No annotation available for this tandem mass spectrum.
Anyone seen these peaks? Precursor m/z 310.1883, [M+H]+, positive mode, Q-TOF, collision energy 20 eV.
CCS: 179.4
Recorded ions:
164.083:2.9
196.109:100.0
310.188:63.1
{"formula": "C14H23N5O3", "smiles": "COCCn1nc(C)c(NC(=O)N2CCNC(=O)C2C)c1C"}
